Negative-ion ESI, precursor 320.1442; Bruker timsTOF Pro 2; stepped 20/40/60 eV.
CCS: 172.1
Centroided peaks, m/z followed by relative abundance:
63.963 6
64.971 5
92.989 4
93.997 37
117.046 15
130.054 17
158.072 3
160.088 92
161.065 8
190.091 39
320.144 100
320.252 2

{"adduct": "[M-H]-", "formula": "C16H23N3O2S", "groups": "sulfonamide; benzene ring; imidazole", "smiles": "CN(Cc1nc2ccccc2[nH]1)S(=O)(=O)CCC1CCCC1", "name": "N-[(1H-1,3-benzodiazol-2-yl)methyl]-2-cyclopentyl-N-methylethane-1-sulfonamide"}
